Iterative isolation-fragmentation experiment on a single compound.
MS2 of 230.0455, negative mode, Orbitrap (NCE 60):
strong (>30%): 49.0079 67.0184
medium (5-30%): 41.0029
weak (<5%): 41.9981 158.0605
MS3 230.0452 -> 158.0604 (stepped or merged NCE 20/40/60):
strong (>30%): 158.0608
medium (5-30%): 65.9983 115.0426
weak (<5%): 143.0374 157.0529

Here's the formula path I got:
C12H8NO4- -(C2O3)-> C10H8NO-
Adduct: [M-H]-
Formula: C12H9NO4
Smiles: O=C(Nc1ccccc1C(=O)O)c1ccco1
Name: 2-(furan-2-amido)benzoic acid
